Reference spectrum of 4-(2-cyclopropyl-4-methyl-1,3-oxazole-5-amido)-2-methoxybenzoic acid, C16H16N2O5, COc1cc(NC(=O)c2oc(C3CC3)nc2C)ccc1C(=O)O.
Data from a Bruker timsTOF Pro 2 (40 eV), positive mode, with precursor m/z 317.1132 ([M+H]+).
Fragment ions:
peak 94.065 / 69 "C6H8N+", peak 122.060 / 100 "C7H8NO+", peak 124.076 / 43 "C7H10NO+", peak 145.051 / 4, peak 150.055 / 63 "C8H8NO2+", peak 151.040 / 55 "C8H7O3+", peak 162.078 / 4, peak 173.045 / 4, peak 176.036 / 5 "C9H6NO3+", peak 299.103 / 7 "C16H15N2O4+"
